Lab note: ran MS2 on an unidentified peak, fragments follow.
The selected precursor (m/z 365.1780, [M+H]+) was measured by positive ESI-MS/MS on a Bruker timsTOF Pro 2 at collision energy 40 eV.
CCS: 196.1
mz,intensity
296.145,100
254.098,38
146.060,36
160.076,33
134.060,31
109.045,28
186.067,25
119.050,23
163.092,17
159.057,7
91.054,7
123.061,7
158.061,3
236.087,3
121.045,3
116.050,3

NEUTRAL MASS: 364.1699
FRAGMENTS: 296.145 C19H19FNO+, 254.098 C16H13FNO+, 146.060 C9H8NO+
DIAGNOSTIC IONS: 109.045 = fluorobenzyl, 91.054 = benzyl/tropylium
FORMULA: C21H21FN4O
SMILES: CC1CC(c2ccc(F)cc2)CN1C(=O)c1ccccc1Cn1cncn1
